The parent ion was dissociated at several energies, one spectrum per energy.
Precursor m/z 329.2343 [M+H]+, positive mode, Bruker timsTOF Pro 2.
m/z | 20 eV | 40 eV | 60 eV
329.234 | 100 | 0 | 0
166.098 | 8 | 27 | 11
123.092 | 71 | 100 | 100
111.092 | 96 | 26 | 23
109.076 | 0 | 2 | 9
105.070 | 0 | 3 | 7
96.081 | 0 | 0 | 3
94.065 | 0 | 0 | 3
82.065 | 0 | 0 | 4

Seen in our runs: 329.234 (C19H29N4O+) tops the low-energy scan, 123.092 (C7H11N2+) tops the high-energy scan.
- Label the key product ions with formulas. 166.098 C8H12N3O+; 123.092 C7H11N2+; 111.092 C6H11N2+
- Empirical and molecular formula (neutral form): C19H28N4O
- What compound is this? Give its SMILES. C(NC(=O)NCc1c(C)nn(C)c1C)c1ccccc1CC(C)C
